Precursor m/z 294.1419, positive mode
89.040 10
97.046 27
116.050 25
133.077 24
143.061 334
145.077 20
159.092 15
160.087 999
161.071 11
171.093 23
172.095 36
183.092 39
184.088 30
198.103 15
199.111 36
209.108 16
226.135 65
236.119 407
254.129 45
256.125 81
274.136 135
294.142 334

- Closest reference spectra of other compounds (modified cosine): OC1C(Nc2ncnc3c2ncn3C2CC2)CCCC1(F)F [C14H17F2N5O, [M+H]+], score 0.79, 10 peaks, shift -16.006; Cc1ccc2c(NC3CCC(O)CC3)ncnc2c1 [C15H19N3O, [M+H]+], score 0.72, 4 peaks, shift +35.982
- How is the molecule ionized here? [M+H]+
- Monoisotopic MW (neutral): 293.1340
- Give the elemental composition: C15H17F2N3O
- how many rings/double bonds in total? 8
- Substructures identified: alcohol, benzene ring, pyrimidine
- Molecular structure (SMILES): Cc1ccc2ncnc(NC3CCCC(F)(F)C3O)c2c1
- State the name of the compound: rac-(1R,6S)-2,2-difluoro-6-[(6-methylquinazolin-4-yl)amino]cyclohexan-1-ol
- Which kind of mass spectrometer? Bruker timsTOF Pro 2
- Collision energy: 40 eV
- Collision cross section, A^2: 167.3
